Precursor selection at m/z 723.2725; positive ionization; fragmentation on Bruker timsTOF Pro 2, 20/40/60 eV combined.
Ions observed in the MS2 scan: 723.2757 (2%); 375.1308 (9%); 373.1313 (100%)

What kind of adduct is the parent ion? [2M+Na]+
Composition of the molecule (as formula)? C16H22N4O3S
